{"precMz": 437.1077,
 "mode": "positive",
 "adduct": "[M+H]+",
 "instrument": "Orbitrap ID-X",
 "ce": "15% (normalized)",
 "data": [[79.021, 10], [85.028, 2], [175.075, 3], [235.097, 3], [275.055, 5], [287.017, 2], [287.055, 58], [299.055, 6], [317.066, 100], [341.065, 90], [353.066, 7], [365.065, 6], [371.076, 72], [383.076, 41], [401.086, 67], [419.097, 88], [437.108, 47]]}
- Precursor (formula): C20H21O11+
- Peak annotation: 419.097 C20H19O10+; 341.065 C18H13O7+; 317.066 C16H13O7+
- Top-ranked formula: C20H20O11
- how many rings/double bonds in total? 11
- Give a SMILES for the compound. Oc1cc2oc3cc(O)c(C4OC(CO)C(O)C(O)C4O)c(O)c3c(=O)c2cc1OC
- Which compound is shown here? 7-O-Methylmangiferin
- Natural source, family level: Polygalaceae
